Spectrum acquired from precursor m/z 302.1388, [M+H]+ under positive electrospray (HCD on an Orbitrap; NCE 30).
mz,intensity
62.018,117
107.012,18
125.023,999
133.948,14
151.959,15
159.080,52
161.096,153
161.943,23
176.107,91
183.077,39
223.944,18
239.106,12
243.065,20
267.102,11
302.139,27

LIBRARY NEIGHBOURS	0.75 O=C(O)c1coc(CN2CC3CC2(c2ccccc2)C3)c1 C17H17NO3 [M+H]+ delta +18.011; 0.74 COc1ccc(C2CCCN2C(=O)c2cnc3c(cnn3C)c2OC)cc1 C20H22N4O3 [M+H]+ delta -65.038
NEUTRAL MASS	301.1314
CANDIDATE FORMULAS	C17H19NO4 (+0.4 ppm), C10H19N7O2S (-1.9 ppm), C10H25ClN3O3P (-2.3 ppm), C11H20N5O3P (+3.8 ppm); 16 CHNOPSFCl formulas within 5 ppm
FORMULA	C17H19NO4
PRECURSOR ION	C17H20NO4+
FRAGMENTS	176.107 C11H14NO+; 161.096 C11H13O+; 159.080 C11H11O+; 125.023 C6H5O3+
SMILES	COc1cccc(C2CCCN2Cc2cc(C(=O)O)co2)c1
